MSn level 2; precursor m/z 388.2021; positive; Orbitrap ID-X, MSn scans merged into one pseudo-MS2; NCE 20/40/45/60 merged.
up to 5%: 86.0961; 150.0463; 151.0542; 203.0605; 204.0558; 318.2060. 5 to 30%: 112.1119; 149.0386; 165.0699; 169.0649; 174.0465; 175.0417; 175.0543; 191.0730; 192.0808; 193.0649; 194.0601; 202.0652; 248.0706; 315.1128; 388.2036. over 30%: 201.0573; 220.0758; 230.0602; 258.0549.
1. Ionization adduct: [M+H]+
2. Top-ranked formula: C24H25N3O2
3. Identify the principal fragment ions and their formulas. 315.1128 C20H15N2O2+, 258.0549 C17H8NO2+, 230.0602 C16H8NO+, 202.0652 C15H8N+, 201.0573 C15H7N+
4. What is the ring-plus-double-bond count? 14
5. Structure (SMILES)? CCN(CC)CCCNC(=O)c1cnc2c3c(cccc13)-c1ccccc1C2=O
